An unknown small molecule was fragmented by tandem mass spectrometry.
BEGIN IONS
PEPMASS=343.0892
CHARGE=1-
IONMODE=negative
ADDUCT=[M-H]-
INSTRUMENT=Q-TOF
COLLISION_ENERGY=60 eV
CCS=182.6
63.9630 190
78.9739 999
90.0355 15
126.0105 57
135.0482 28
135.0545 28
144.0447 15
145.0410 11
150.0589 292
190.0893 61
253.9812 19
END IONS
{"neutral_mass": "344.0961", "precursor_ion": "C15H20ClN2O3S-", "formula": "C15H21ClN2O3S", "rdbe": "6", "groups": "lactam, sulfonamide, benzene ring, aryl chloride", "smiles": "CC(C)(C)CS(=O)(=O)NC1CC(=O)N(c2ccccc2Cl)C1", "name": "N-[1-(2-chlorophenyl)-5-oxopyrrolidin-3-yl]-2,2-dimethylpropane-1-sulfonamide"}
